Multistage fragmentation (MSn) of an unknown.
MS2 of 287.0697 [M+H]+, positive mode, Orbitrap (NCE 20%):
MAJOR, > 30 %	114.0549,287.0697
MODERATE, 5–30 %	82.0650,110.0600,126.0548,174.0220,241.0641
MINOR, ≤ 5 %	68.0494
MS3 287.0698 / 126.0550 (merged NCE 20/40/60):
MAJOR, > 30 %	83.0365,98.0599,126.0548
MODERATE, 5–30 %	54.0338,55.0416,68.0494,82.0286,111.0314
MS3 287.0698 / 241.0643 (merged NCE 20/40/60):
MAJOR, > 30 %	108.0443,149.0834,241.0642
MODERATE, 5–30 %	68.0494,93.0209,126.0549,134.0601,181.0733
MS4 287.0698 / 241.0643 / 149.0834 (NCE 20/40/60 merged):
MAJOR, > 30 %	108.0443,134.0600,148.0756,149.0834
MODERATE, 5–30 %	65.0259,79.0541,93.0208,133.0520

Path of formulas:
C11H15N2O5S+, minus CH2O2 gives C10H13N2O3S+
Question: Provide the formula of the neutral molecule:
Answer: C11H14N2O5S
Question: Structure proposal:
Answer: C=CCN(CC(=O)O)S(=O)(=O)c1cncc(OC)c1
